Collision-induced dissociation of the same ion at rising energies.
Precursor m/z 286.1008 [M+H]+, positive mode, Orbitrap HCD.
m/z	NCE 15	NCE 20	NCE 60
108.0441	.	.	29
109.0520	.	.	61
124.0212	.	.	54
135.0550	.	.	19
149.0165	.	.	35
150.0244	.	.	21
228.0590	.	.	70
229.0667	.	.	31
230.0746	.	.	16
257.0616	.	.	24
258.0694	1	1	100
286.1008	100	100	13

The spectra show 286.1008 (C15H16N3OS+) as the strongest signal at low energy, with 258.0694 (C13H12N3OS+) taking its place at high energy.
FRAGMENTS	258.0694 C13H12N3OS+; 257.0616 C13H11N3OS+; 230.0746 C12H12N3S+; 228.0590 C12H10N3S+; 150.0244 C7H6N2S+; 149.0165 C7H5N2S+; 109.0520 C6H7NO+; 108.0441 C6H6NO+
FORMULA	C15H15N3OS
SMILES	C(C)Oc1ccc(Nc2ncnc3sc(C)cc23)cc1
